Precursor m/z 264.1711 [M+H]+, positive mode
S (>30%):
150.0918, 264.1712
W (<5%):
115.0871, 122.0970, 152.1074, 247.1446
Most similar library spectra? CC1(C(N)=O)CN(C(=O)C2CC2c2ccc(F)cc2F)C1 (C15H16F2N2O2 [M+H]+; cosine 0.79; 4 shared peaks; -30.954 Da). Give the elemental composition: C14H21N3O2. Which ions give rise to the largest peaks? 150.0918 C9H12NO+. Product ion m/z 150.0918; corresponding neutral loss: C5H10N2O. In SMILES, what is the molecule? COc1nc(CN2CCC(C(N)=O)C2)c(C)cc1C. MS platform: Bruker timsTOF Pro 2. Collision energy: 20 eV. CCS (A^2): 161.9.
